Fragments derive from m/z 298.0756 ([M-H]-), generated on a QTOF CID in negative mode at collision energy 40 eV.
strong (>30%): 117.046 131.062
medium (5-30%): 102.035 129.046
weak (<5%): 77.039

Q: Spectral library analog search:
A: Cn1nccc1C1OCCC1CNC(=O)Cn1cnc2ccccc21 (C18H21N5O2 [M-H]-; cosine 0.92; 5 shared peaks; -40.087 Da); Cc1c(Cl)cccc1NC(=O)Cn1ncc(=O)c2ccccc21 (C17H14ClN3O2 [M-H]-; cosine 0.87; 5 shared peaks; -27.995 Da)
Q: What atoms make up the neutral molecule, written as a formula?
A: C16H14ClN3O
Q: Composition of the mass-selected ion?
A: C16H13ClN3O-
Q: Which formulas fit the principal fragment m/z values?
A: 131.062 C8H7N2-, 129.046 C8H5N2-, 117.046 C7H5N2-, 102.035 C7H4N-, 77.039 C6H5-
Q: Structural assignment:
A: O=C(Cn1cnc2ccccc21)NCc1ccc(Cl)cc1
